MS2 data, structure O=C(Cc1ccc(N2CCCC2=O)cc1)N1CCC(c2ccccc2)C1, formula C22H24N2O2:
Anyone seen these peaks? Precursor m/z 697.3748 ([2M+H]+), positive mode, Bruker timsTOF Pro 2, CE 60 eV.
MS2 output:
131.0855 27 C10H11+
148.1126 583 C10H14N+
174.0923 277 C11H12NO+
202.0874 34 C12H12NO2+
349.1923 999 C22H25N2O2+
CCS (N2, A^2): 265.2
